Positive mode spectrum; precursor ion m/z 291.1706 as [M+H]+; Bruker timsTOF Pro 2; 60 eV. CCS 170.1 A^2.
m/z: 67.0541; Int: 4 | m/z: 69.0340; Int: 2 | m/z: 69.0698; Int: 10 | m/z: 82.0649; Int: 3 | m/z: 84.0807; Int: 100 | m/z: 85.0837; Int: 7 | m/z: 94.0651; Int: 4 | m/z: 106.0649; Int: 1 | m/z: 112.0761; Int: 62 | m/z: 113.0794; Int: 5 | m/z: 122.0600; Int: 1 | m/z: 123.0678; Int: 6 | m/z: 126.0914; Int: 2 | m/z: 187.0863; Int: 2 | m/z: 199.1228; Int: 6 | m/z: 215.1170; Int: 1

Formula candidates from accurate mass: C16H22N2O3 (+1.0 ppm), C14H19FN6 (-7.6 ppm), C14H21F3N2O (+9.4 ppm); 14 CHNOPSFCl formulas within 10 ppm
Deduce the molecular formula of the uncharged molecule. C16H22N2O3
Compound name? 1-acetyl-N-(2-methoxy-5-methylphenyl)piperidine-3-carboxamide
2D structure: COc1ccc(C)cc1NC(=O)C1CCCN(C(C)=O)C1
